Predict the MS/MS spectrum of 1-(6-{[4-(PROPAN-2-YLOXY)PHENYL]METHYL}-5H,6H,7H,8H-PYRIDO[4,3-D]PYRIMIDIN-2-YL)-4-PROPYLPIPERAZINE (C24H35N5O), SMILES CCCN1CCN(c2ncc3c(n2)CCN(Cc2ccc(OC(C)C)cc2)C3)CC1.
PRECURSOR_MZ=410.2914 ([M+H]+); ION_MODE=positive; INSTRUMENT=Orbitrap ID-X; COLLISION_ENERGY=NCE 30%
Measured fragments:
MZ,Height,Ion
410.291,19,C24H36N5O+
325.202,4,C19H25N4O+
233.176,100,C13H21N4+
149.096,16,C10H13O+
148.087,12,C8H10N3+
107.049,28,C7H7O+
